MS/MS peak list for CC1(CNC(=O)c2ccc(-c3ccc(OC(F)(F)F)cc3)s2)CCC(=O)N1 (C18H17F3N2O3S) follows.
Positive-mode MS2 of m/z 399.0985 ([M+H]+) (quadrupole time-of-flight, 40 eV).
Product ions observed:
ProductMz, RelativeIntensity
112.076, 21
199.037, 71
271.004, 1000
273.001, 58
Ion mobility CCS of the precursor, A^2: 200.6
